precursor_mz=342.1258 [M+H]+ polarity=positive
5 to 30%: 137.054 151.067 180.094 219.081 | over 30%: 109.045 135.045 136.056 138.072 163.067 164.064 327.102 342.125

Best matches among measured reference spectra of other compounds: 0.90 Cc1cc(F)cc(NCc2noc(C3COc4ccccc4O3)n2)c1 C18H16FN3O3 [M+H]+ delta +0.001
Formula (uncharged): C18H16FN3O3
What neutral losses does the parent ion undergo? CH3 (a methyl radical) to 327.102
Substructure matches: aniline nitrogen, benzene ring, aryl fluoride
Structure, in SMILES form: Cc1cc(NCc2noc(C3COc4ccccc4O3)n2)ccc1F
Which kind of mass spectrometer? Bruker timsTOF Pro 2
Collision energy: 20/40/60 eV combined
Collision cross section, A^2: 181.6
